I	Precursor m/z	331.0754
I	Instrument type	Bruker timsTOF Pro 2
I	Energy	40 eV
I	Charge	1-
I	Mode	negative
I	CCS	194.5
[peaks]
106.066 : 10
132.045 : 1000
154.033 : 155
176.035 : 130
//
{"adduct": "[M-H]-", "neutral_mass": "332.0831", "formula": "C16H16N2O4S", "fragments": "176.035 C9H6NO3-, 154.033 C7H8NOS-, 132.045 C8H6NO-", "smiles": "Cc1cc(NC(=O)c2cnc(C3CCCO3)s2)ccc1C(=O)O"}
